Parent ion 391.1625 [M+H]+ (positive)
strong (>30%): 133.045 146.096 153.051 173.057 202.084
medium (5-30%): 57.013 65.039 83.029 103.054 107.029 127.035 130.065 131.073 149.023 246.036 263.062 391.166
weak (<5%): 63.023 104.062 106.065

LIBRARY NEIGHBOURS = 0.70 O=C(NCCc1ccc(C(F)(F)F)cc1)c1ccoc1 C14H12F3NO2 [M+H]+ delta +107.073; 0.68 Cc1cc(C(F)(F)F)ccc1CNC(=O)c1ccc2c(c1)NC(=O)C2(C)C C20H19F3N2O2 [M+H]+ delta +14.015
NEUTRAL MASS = 390.1555
FORMULA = C21H21F3N2O2
FRAGMENTS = 202.084 C10H11F3N+, 173.057 C9H8F3+, 153.051 C9H7F2+, 146.096 C10H12N+, 133.045 C9H6F+
RDBE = 11
CLASS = Organoheterocyclic compounds > Benzoxazines
SMILES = c1(C(F)(F)F)ccc(CCN2CCC3(CC2)OC(=O)Nc2ccccc23)cc1
INSTRUMENT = Orbitrap ID-X, MSn scans merged into one pseudo-MS2
COLLISION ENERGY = merged NCE 20/40/45/60
